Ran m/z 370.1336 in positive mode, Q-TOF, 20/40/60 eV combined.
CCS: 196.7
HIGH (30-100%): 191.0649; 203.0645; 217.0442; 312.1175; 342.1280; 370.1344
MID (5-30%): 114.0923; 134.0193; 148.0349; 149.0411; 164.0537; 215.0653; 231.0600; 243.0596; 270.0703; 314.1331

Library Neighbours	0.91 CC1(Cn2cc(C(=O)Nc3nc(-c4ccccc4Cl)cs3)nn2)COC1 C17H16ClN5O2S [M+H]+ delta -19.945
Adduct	[M+H]+
Formula	C18H19N5O2S
Smiles	c1(C(=O)Nc2nc(-c3ccc(C)cc3)cs2)cn(CC2(C)COC2)nn1
